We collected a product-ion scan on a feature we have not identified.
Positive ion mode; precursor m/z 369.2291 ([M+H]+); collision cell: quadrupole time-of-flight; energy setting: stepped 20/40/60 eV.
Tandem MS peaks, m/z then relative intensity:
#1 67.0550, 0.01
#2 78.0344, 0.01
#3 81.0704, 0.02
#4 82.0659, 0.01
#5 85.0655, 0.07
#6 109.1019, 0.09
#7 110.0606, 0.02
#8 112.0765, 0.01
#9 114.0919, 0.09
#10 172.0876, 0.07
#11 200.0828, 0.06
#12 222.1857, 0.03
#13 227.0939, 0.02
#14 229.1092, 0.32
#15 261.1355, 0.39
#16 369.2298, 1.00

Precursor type [M+H]+; M(neutral) = 369.2291 - 1.0073 = 368.2218 Da.
The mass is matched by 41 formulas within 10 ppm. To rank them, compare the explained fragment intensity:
C18H29FN4O3 -1.5 ppm, 100%
C21H28N4O2 +1.6 ppm, 100%
C19H33N2O3P -2.9 ppm, 100%
Candidate C21H28N4O2 preferred (+1.6 ppm, RDBE 10); candidates such as C18H29FN4O3 achieve the same coverage only with more heteroatom kinds.
Identify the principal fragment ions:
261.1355 C13H17N4O2+, loss of C8H12
229.1092 C12H13N4O+, loss of C9H16O
200.0828 C11H10N3O+, loss of C10H19NO
172.0876 C10H10N3+, loss of C11H19NO2
114.0919 C6H12NO+, loss of C15H17N3O
109.1019 C8H13+, loss of C13H16N4O2
85.0655 C5H9O+, loss of C16H20N4O
Give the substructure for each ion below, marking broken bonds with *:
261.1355 *N1CCC(OC)(c2nc(-c3ccccn3)no2)CC1
229.1092 *N1CCC(*)(c2nc(-c3ccccn3)no2)CC1
114.0919 *N1CCC(*)(OC)CC1
109.1019 *C1C=CCCCCC1
Hit: 2-{5-[1-(cyclooct-2-en-1-yl)-4-methoxypiperidin-4-yl]-1,2,4-oxadiazol-3-yl}pyridine, C21H28N4O2, C1=CC(N2CCC(OC)(c3nc(-c4ccccn4)no3)CC2)CCCCC1
